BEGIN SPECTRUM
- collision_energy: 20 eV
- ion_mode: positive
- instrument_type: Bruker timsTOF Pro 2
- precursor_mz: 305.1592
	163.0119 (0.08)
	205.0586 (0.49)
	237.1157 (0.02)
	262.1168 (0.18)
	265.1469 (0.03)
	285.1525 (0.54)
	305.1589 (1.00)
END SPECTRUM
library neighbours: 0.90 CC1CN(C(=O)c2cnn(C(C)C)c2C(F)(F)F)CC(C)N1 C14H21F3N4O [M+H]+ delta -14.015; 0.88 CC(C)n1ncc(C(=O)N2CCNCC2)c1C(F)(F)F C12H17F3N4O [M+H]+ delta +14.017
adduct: [M+H]+
candidate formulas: C9H21N8O2P (-1.9 ppm), C13H19F3N4O (+2.7 ppm), C11H16N10O (+3.5 ppm), C8H22F2N6O2S (+8.6 ppm); 22 CHNOPSFCl formulas within 10 ppm
formula: C13H19F3N4O
fragments: 285.1525 C13H19F2N4O+, 262.1168 C11H15F3N3O+, 205.0586 C8H8F3N2O+, 163.0119 C5H2F3N2O+
groups: amide; secondary amine; pyrazole; trifluoromethyl
smiles: CC(C)n1ncc(C(=O)N2CCCNCC2)c1C(F)(F)F
